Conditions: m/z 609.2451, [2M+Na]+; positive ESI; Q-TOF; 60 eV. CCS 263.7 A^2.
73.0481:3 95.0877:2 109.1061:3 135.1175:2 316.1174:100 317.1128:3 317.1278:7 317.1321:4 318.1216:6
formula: C16H15N5O
fragments: 316.1174 C16H15N5NaO+
smiles: O=C(Nc1cnn(-c2ccccc2)c1)c1cc(C2CC2)[nH]n1
